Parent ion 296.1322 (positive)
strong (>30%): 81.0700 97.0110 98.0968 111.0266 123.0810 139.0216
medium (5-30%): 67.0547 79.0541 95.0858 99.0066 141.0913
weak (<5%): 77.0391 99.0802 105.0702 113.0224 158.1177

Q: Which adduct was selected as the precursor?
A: [M+H]+
Q: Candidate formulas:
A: C15H21NO3S (+2.4 ppm), C7H17F4N5O3 (-6.2 ppm), C10H19F2N5OS (-9.9 ppm); 21 CHNOPSFCl formulas within 10 ppm
Q: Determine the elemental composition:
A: C15H21NO3S
Q: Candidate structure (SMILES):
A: O=C(O)CC1(NC(=O)CCc2ccsc2)CCCCC1
Q: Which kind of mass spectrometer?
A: Bruker timsTOF Pro 2
Q: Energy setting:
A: 40 eV
Q: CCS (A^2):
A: 162.6
